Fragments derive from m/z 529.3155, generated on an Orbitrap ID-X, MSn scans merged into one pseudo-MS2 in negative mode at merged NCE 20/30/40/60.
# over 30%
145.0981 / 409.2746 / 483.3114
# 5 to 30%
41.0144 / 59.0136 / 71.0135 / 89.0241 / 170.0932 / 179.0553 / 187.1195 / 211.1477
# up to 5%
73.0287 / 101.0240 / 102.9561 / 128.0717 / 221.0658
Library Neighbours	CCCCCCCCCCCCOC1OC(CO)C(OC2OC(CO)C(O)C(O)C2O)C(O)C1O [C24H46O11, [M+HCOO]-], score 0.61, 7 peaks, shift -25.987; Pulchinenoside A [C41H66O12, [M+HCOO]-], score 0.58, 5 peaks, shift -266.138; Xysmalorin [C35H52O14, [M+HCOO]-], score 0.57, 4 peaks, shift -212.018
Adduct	[M+HCOO]-
Neutral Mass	484.3189
Candidate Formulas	C25H45ClN4O3 (-1.5 ppm), C24H42F2N6S (+2.7 ppm), C30H44O5 (-3.3 ppm); 45 CHNOPSFCl formulas within 5 ppm
Formula	C30H44O5
Diagnostic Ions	59.0136 = acetate or sugar cross-ring ion
Np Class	Terpenoids / Triterpenoids / Lanostane, Tirucallane and Euphane triterpenoids
Groups	carboxylic acid, alcohol, prenyl
Smiles	C(=O)(O)CCC1(C)C2=CCC3(C)C(C(CCC=C(C)C)C(=O)O)C(O)CC3(C)C2=CCC1C(=C)C
Name	Poricoic acid B
Main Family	Polyporaceae
